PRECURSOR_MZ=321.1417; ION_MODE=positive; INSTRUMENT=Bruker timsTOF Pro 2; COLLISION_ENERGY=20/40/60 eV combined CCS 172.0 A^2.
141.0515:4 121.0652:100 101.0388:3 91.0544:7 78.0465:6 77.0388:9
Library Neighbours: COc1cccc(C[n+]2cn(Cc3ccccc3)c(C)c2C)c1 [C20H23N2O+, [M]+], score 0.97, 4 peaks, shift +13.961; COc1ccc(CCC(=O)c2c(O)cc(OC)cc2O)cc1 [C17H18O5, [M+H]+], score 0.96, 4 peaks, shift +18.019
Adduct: [M+H]+
Neutral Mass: 320.1336
Formula: C17H18F2N2O2
Precursor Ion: C17H19F2N2O2+
Fragments: 141.0515 C8H7F2+, 121.0652 C8H9O+, 91.0544 C7H7+, 78.0465 C6H6+, 77.0388 C6H5+
Smiles: COc1ccc(CNC(=O)NC(C)c2ccc(F)cc2F)cc1
